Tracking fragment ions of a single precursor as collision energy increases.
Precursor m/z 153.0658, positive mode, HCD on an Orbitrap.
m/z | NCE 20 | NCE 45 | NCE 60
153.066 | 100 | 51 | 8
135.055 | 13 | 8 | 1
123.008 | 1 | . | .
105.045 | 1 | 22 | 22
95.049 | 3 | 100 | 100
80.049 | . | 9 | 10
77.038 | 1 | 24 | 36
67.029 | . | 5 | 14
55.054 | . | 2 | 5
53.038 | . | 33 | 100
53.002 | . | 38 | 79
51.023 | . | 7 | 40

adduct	[M+H]+
formula	C7H8N2O2
smiles	O=C(O)c1cc(C2CC2)[nH]n1
name	3-cyclopropyl-1H-pyrazole-5-carboxylic acid
